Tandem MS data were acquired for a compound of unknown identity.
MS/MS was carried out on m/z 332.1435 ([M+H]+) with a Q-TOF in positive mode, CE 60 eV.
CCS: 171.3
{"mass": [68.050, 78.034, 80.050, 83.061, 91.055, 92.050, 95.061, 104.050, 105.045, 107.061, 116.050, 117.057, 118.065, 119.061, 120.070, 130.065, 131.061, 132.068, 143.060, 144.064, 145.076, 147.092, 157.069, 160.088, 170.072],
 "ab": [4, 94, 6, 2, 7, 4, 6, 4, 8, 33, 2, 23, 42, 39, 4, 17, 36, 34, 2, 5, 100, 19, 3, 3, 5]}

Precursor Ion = C15H16F2N7+
Fragments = 147.092 C9H11N2+, 145.076 C9H9N2+, 131.061 C8H7N2+, 130.065 C9H8N+, 119.061 C7H7N2+, 118.065 C8H8N+, 107.061 C6H7N2+, 78.034 C5H4N+
Formula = C15H15F2N7
Rdbe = 11
Groups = aniline nitrogen; pyridine; pyrrolidine
Smiles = FC(F)c1nnc2ccc(NC3CCN(c4ccccn4)C3)nn12
Name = N-[3-(difluoromethyl)-[1,2,4]triazolo[4,3-b]pyridazin-6-yl]-1-(pyridin-2-yl)pyrrolidin-3-amine
